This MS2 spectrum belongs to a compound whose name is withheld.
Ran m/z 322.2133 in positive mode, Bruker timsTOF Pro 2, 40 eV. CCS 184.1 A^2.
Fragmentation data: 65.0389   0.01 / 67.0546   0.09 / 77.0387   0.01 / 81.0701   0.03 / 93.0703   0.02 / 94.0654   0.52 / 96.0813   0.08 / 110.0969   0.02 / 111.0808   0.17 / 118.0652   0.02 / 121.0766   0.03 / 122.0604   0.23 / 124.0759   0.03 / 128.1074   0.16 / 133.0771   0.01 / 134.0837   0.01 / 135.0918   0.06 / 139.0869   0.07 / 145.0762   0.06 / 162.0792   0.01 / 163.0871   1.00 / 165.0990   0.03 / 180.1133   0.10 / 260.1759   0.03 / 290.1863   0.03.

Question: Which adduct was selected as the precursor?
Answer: [M+H]+
Question: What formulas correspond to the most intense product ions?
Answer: 163.0871 C9H11N2O+; 122.0604 C7H8NO+; 94.0654 C6H8N+
Question: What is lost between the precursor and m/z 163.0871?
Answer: C8H17NO2
Question: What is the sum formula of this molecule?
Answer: C17H27N3O3
Question: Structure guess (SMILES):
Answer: COC1(C(C)NC(=O)c2cnc(C)nc2C(C)C)CCOCC1
